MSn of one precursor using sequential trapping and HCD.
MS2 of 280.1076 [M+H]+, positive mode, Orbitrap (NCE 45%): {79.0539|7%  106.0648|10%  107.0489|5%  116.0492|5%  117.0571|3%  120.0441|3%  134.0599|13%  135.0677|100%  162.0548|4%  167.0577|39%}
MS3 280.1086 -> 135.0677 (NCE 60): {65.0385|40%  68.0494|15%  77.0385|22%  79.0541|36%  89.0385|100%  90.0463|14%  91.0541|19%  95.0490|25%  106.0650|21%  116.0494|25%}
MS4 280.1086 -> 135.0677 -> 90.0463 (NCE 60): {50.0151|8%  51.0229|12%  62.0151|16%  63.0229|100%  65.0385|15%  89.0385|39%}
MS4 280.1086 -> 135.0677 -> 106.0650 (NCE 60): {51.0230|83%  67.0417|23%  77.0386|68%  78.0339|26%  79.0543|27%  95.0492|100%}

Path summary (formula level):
C16H14N3O2+ -(C8H5N2O)-> C8H9NO+ -(CH3NO)-> C7H6+
C16H14N3O2+ -(C8H5N2O)-> C8H9NO+ -(CHO)-> C7H8N+
- Which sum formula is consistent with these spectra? C16H13N3O2
- Identify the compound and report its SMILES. O=c1cc(-c2nc(-c3ccccc3)no2)cc(C2CC2)[nH]1
